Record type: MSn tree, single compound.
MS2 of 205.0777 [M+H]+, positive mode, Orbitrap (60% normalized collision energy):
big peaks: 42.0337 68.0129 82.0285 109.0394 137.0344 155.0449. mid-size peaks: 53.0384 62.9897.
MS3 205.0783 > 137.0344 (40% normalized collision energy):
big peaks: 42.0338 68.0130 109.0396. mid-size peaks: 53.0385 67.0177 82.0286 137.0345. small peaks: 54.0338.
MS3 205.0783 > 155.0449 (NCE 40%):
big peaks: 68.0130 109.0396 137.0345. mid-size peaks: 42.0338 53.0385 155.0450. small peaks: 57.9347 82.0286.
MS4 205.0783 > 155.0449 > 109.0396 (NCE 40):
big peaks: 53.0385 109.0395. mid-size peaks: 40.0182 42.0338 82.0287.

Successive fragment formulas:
C8H11F2N2O2+ -(C2H6F2)-> C6H5N2O2+
From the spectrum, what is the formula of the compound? C8H10F2N2O2. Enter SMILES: CCn1nc(C)c(C(=O)O)c1C(F)F. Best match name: 5-(difluoromethyl)-1-ethyl-3-methyl-1H-pyrazole-4-carboxylic acid.
